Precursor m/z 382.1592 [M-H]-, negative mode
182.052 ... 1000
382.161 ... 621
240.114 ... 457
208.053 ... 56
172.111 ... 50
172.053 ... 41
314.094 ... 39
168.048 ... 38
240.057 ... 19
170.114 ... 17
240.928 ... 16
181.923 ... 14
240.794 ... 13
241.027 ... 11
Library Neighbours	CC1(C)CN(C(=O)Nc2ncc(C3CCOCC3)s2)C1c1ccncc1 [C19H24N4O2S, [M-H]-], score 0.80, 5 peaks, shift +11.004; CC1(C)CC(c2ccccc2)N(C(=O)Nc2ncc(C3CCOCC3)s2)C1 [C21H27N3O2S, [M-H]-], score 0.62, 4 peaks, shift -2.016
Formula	C21H25N3O2S
Smiles	O=C(Nc1ncc(C2CCOCC2)s1)N1CC2(CCC2)C1c1ccccc1
Instrument	Bruker timsTOF Pro 2
Collision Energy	40 eV
Ccs	218.6
